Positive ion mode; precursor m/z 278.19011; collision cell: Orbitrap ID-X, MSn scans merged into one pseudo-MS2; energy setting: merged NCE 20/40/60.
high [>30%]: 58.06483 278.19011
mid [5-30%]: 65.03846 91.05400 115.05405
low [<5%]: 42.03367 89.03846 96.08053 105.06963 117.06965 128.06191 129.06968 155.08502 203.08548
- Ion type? [M]+
- What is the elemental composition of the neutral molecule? C20H24N+
- Please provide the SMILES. C[N+]1(C)CCC(=C(c2ccccc2)c2ccccc2)CC1
- Name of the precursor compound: Diphemanil
